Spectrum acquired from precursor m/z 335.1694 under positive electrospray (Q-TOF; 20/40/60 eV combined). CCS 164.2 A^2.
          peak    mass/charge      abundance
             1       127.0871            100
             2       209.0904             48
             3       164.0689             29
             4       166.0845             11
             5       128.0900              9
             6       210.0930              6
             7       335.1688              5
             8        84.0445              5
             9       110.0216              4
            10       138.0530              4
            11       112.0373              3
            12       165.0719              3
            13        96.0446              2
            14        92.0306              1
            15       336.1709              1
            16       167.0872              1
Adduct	[M+H]+
Neutral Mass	334.1617
Formula	C14H21F3N4O2
Fragments	209.0904 C8H12F3N2O+; 166.0845 C7H11F3N+; 164.0689 C7H9F3N+; 127.0871 C6H11N2O+; 84.0445 C4H6NO+
Smiles	Cc1cc(CN(C)C(=O)NCC2CCN(CC(F)(F)F)C2)no1
